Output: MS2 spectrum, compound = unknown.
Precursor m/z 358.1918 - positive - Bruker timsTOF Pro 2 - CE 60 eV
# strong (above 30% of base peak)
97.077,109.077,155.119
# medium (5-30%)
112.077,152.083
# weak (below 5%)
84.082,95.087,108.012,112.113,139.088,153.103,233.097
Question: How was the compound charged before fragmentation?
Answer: [M+H]+
Question: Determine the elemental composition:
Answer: C15H27N5O3S
Question: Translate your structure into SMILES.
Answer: n1(C)ncc(CNC(=O)N2CCCCC2CCNS(C)(=O)=O)c1C
